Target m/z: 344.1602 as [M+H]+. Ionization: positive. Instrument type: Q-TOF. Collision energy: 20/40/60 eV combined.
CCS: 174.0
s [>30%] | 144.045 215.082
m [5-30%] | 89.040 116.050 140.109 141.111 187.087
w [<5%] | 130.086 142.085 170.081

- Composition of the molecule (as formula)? C18H21N3O4
- Assigned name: 1-(2-{1-[3-(cyanomethyl)phenyl]-N-methylformamido}acetyl)piperidine-3-carboxylic acid
- Molecular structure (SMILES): CN(CC(=O)N1CCCC(C(=O)O)C1)C(=O)c1cccc(CC#N)c1
